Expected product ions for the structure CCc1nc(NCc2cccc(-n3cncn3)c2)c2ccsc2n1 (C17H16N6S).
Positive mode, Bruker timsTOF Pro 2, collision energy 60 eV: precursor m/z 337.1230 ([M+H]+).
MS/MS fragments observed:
major [over 30%]: 77.0385	89.0386	104.0498	131.0609	158.0718
moderate [5 to 30%]: 78.0370	102.0467	103.0545	110.0717	157.0639	178.0435
minor [up to 5%]: 102.0336	124.0093	151.0202	161.0170	164.0827	180.0588
